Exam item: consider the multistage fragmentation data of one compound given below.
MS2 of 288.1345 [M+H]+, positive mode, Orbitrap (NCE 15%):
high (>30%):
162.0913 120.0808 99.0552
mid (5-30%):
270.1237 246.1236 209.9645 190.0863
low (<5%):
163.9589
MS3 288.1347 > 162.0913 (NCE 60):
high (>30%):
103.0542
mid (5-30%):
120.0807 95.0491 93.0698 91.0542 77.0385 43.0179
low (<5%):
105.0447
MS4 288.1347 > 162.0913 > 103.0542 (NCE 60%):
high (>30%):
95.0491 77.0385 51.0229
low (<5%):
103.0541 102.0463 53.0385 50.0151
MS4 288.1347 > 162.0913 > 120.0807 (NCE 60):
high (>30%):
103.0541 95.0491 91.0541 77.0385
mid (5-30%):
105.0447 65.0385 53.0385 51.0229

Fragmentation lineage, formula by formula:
C15H18N3O3+ -(C5H6N2O2)-> C10H12NO+ -(C2H5NO)-> C8H7+
C15H18N3O3+ -(C5H6N2O2)-> C10H12NO+ -(C2H2O)-> C8H10N+
Assigned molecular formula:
C15H17N3O3
Inferred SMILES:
CC(=O)NC(Cc1ccccc1)C(=O)Nc1cc(C)on1
